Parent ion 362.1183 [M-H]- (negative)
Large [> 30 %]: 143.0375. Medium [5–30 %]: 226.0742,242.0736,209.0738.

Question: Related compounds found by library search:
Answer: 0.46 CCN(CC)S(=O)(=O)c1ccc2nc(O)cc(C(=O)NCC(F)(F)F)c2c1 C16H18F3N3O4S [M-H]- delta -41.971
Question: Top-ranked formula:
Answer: C17H21N3O4S
Question: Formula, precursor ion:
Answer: C17H20N3O4S-
Question: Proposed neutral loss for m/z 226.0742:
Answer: C4H10NO2S
Question: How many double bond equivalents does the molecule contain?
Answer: 9
Question: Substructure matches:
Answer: amide; sulfonamide; benzene ring; pyridine
Question: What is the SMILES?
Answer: C=CCNC(=O)c1cc(O)nc2ccc(S(=O)(=O)N(CC)CC)cc12
Question: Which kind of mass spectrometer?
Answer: Bruker timsTOF Pro 2
Question: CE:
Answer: 60 eV
Question: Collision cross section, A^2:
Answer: 194.8
